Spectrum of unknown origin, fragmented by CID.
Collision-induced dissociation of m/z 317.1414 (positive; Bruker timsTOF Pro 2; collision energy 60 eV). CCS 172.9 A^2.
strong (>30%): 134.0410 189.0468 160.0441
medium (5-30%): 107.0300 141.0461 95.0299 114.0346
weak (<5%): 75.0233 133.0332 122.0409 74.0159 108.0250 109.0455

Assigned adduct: [M+H]+. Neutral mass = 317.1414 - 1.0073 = 316.1341 Da.
The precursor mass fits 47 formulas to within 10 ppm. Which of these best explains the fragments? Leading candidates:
C9H17FN10S -0.4 ppm, 76%
C16H17FN4O2 +1.8 ppm, 100%
C9H14F2N10O +6.7 ppm, 93%
Best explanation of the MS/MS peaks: C16H17FN4O2 (+1.8 ppm, RDBE 10).
MS2 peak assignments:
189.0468 C10H6FN2O+, loss of C6H12N2O
160.0441 C9H5FN2+, loss of C7H13N2O2
95.0299 C6H4F+, loss of C10H14N4O2
75.0233 C6H3+, loss of C10H15FN4O2
Pretty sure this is CN1CCC(N(C)C(=O)c2ccn(-c3ccc(F)cc3)n2)C1=O - formula checks out as C16H17FN4O2.
